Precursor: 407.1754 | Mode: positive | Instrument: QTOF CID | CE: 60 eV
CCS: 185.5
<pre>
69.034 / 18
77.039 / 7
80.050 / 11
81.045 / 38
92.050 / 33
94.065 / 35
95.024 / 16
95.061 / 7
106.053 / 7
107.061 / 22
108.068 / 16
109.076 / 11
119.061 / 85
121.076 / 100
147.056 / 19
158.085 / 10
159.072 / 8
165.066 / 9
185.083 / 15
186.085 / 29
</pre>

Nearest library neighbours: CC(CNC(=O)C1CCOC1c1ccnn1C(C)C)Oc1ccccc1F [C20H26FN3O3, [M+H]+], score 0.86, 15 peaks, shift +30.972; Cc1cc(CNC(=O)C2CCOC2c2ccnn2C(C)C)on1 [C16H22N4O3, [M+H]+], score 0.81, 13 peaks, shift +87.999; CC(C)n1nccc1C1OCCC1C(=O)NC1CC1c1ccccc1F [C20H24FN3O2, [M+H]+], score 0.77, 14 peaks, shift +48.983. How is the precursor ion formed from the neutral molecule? [M+H]+. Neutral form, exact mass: 406.1675. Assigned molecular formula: C19H26N4O4S. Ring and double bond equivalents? 9. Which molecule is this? (2S,3S)-N-(4-ethanesulfonamidophenyl)-2-[1-(propan-2-yl)-1H-pyrazol-5-yl]oxolane-3-carboxamide. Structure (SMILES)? CCS(=O)(=O)Nc1ccc(NC(=O)C2CCOC2c2ccnn2C(C)C)cc1.
